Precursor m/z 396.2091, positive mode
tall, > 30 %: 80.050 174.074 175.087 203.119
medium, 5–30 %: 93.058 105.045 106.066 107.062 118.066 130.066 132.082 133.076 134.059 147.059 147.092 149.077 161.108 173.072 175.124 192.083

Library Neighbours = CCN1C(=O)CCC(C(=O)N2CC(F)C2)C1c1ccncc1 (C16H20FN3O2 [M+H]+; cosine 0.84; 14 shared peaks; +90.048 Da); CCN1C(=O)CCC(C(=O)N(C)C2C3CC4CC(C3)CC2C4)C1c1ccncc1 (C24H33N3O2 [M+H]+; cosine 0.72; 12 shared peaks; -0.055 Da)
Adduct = [M+H]+
Candidate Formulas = C11H29F3N7O3P (-0.8 ppm), C23H26FN3O2 (+2.3 ppm), C15H25F4N7O (-9.7 ppm); 64 CHNOPSFCl formulas within 10 ppm
Formula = C23H26FN3O2
Fragments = 175.087 C10H11N2O+; 149.077 C10H10F+; 147.092 C9H11N2+; 134.059 C8H8NO+; 106.066 C7H8N+
Smiles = C(C)N1C(=O)CCC(C(=O)N2CCc3cc(F)cc(C)c3C2)C1c1ccncc1
Instrument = Bruker timsTOF Pro 2
Collision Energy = 60 eV
Ccs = 190.9
